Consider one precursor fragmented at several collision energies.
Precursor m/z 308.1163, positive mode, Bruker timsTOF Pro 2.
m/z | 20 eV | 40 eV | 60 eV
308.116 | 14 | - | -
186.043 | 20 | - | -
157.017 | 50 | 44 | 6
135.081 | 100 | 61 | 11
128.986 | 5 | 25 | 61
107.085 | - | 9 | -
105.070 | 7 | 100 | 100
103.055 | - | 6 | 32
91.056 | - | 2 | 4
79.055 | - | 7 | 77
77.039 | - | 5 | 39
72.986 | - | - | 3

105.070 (C8H9+) becomes the base peak at high energy, while 135.081 (C9H11O+) holds that role at low energy.
What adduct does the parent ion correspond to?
[M+H]+
What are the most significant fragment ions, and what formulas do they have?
186.043 C7H9ClN3O+; 157.017 C6H6ClN2O+; 135.081 C9H11O+; 128.986 C4H2ClN2O+; 105.070 C8H9+; 103.055 C8H7+; 79.055 C6H7+; 77.039 C6H5+
Which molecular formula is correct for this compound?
C15H18ClN3O2
Give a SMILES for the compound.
c1ccc(OC)c(C)c1CNC(=O)c1c(Cl)cnn1CC
